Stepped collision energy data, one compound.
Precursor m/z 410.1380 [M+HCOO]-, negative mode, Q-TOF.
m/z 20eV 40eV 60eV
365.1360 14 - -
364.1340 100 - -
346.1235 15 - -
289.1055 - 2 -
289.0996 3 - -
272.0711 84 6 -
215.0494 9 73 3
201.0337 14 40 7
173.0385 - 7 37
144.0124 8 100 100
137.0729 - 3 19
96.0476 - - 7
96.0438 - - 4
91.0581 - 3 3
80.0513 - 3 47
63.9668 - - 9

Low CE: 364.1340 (C17H22N3O4S-) most intense. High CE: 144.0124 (C5H6NO2S-) most intense.
{"fragments": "364.1340 C17H22N3O4S-; 346.1235 C17H20N3O3S-; 272.0711 C10H14N3O4S-; 215.0494 C8H11N2O3S-; 201.0337 C7H9N2O3S-; 173.0385 C6H9N2O2S-; 144.0124 C5H6NO2S-; 137.0729 C7H9N2O-", "formula": "C17H23N3O4S", "smiles": "c1(C(=O)NC)cc(S(=O)(=O)N(C)CC(O)Cc2ccccc2)cn1C"}
